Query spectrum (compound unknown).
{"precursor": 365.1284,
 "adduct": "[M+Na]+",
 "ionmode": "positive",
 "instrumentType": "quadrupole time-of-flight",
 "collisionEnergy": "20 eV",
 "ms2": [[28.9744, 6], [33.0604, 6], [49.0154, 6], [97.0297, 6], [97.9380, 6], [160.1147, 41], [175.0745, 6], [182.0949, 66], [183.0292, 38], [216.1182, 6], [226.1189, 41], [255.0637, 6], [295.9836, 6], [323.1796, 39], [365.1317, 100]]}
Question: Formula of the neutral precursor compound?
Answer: C19H22N2O2S
Question: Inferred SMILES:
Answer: Cc1ccc(CN(C(=O)CS(=O)c2ccc(C)cn2)C2CC2)cc1
